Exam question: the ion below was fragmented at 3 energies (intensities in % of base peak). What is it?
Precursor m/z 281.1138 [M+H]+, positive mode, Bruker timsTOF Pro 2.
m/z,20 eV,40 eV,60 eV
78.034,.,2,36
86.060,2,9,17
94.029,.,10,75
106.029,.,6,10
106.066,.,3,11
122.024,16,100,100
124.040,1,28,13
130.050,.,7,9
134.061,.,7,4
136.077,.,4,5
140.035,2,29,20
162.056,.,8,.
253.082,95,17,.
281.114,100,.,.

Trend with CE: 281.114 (C13H17N2O5+) dominant early, 122.024 (C6H4NO2+) dominant late.
1. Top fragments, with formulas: 253.082 C11H13N2O5+; 140.035 C6H6NO3+; 124.040 C6H6NO2+; 122.024 C6H4NO2+; 106.066 C7H8N+; 106.029 C6H4NO+; 94.029 C5H4NO+; 86.060 C4H8NO+
2. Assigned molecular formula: C13H16N2O5
3. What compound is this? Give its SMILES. CCOc1ccc(C(=O)N2CCOCC2C(=O)O)cn1
